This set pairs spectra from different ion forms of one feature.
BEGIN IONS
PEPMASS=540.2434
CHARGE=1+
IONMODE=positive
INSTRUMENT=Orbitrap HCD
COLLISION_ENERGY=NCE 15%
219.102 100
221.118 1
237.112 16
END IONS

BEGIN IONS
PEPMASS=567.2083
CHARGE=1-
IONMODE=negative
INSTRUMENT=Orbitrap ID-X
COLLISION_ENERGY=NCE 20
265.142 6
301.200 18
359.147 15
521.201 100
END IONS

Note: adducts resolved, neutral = 522.2096 from 540.2434 as [M+NH4]+, 522.2101 from 567.2083 as [M+HCOO]-.
Q: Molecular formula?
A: C26H34O11
Q: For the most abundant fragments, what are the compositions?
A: from the [M+NH4]+ precursor, 237.112 C13H17O4+, 219.102 C13H15O3+
Q: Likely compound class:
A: Lignans, neolignans and related compounds > Lignan glycosides
Q: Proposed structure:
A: COc1cc(C2c3cc(O)c(OC)cc3CC(COC3OC(CO)C(O)C(O)C3O)C2CO)ccc1O
